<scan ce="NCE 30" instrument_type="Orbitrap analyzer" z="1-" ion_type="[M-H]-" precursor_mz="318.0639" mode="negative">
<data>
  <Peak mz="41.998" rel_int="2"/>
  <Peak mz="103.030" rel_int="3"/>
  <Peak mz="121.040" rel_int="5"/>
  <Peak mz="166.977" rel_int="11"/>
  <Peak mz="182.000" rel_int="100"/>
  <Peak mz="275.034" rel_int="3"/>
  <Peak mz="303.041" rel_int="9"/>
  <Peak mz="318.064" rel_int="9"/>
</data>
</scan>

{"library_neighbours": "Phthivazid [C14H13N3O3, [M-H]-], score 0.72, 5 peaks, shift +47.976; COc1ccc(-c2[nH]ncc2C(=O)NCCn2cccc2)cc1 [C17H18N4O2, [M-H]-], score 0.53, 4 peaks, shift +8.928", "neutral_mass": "319.0724", "formula": "C15H14ClN3O3", "smiles": "COc1cc(Cl)c(C=NNC(=O)c2ccncc2)cc1OC"}
